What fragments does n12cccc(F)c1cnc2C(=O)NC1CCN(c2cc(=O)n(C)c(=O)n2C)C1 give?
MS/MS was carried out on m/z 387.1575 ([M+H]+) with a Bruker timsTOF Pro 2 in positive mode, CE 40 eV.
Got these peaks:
**+++ [above 30% of base peak]** 208.1086; 251.1144
**++ [5-30%]** 82.0287; 110.0404; 137.0515; 137.0713; 151.0873; 152.0837; 163.0308; 168.0775; 194.0930; 249.1152; 275.0947
**+ [below 5%]** 84.0444; 94.0653; 111.0556; 135.0361; 139.0505; 180.0784; 387.1570
CCS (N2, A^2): 187.9
